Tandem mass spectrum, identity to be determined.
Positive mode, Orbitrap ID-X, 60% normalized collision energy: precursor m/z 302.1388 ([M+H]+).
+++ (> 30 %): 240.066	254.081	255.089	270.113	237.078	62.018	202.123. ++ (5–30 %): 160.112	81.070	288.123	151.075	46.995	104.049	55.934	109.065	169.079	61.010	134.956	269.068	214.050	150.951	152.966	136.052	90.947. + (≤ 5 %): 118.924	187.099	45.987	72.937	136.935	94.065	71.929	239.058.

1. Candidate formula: C17H19NO4
2. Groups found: ester, phenol, methoxy, benzene ring, pyridine
3. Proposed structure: n1(-c2ccccc2)c(C(C)(C)C)cc(O)c(C(=O)OC)c1=O
